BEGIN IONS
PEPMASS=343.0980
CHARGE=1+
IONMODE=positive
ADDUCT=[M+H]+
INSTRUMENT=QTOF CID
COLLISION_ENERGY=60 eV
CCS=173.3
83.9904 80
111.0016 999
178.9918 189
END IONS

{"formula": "C15H14N6O2S", "smiles": "s1ccn2c(=O)c(C(=O)N3CCN(c4cnccn4)CC3)cnc12", "name": "6-[4-(pyrazin-2-yl)piperazine-1-carbonyl]-5H-[1,3]thiazolo[3,2-a]pyrimidin-5-one"}
